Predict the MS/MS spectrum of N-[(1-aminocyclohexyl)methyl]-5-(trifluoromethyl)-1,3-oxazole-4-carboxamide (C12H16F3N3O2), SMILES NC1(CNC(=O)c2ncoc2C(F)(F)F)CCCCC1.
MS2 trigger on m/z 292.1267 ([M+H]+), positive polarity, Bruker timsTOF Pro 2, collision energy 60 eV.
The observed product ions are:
[67.0555, 22] <C5H7+>; [77.0397, 43]; [79.0554, 21]; [80.0620, 21]; [86.0046, 60]
[91.0554, 47]; [93.0709, 83]; [95.0868, 266] <C7H11+>; [108.0065, 38] <C3HF3N+>; [113.9996, 543]
[121.0041, 26] <C5HN2O2+>; [136.0014, 213] <C4HF3NO+>; [163.9964, 1000] <C5HF3NO2+>
CCS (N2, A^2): 163.2
